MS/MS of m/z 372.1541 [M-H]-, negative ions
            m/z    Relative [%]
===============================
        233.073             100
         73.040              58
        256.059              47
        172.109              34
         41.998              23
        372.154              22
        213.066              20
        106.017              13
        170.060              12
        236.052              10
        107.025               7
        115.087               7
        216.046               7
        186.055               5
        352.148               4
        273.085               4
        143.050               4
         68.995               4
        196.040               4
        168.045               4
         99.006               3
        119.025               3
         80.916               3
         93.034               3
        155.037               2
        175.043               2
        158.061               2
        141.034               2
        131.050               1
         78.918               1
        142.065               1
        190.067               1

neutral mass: 373.1613
candidate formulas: C17H22F3N3O3 (+0.1 ppm), C18H26F2NO3P (-1.2 ppm), C20H21F2N3O2 (+3.2 ppm), C14H23N5O7 (+4.4 ppm); 41 CHNOPSFCl formulas within 5 ppm
formula: C17H22F3N3O3
groups: amide, imide, secondary amine, urea, benzene ring, trifluoromethyl
smiles: CC(C)(C)NC(=O)NC(=O)CNC1Cc2ccccc2OC1C(F)(F)F
instrument: Orbitrap ID-X
collision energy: stepped or merged NCE 20/30/60
